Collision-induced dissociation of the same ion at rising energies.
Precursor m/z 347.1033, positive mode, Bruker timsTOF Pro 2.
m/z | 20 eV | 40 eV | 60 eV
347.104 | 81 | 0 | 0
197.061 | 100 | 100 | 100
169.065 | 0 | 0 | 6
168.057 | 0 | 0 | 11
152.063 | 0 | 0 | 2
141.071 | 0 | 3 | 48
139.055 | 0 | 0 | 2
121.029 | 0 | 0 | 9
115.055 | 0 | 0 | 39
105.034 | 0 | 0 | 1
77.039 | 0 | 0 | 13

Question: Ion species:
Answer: [M+H]+
Question: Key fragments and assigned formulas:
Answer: 197.061 C13H9O2+; 168.057 C12H8O+; 141.071 C11H9+; 77.039 C6H5+
Question: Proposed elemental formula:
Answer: C20H14N2O4
Question: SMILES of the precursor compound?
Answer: O=C(Nc1ccc2oc(=O)[nH]c2c1)c1ccccc1Oc1ccccc1
Question: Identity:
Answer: N-(2-oxo-2,3-dihydro-1,3-benzoxazol-5-yl)-2-phenoxybenzamide
